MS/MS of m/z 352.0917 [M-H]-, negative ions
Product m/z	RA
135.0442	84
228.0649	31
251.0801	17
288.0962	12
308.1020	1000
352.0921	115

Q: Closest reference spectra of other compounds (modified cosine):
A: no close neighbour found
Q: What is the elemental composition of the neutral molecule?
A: C16H14F3N3O3
Q: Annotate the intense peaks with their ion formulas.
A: 308.1020 C15H13F3N3O-, 228.0649 C11H9F3NO-
Q: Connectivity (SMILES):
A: CC(c1cccc(C(F)(F)F)c1)N(C)C(=O)c1cnc(C(=O)O)cn1
Q: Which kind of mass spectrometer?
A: Bruker timsTOF Pro 2
Q: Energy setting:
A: 20 eV
Q: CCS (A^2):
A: 190.3
